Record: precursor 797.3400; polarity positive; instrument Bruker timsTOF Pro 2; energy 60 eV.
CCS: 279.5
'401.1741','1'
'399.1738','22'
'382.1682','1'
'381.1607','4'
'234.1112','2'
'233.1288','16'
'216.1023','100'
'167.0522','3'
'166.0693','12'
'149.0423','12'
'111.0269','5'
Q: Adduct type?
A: [2M+H]+
Q: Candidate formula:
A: C22H26N2O3S
Q: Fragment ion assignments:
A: 399.1738 C22H27N2O3S+; 233.1288 C13H17N2O2+; 216.1023 C13H14NO2+; 167.0522 C9H11OS+; 166.0693 C9H12NS+; 149.0423 C9H9S+; 111.0269 C6H7S+
Q: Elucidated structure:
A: CC1(CNC(=O)c2ccc(CN3CCCCC3=O)cc2)OCCc2sccc21
